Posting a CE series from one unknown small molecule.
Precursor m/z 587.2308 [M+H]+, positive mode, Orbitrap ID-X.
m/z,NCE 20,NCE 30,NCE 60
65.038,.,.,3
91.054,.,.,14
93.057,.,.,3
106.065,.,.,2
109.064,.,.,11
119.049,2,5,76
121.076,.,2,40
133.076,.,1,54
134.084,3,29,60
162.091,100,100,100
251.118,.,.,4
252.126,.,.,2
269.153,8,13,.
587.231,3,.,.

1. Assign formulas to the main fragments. 162.091 C10H12NO+, 134.084 C8H10N2+, 133.076 C8H9N2+, 121.076 C7H9N2+, 119.049 C8H7O+, 109.064 C7H9O+, 91.054 C7H7+
2. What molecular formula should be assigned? C32H34N4O5S
3. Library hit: Orexin 2 Receptor Agonist
4. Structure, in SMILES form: COc1ccc(-c2cccc(C(=O)N(C)C)c2)cc1S(=O)(=O)Nc1cccc(NCCNC(=O)c2cccc(C)c2)c1
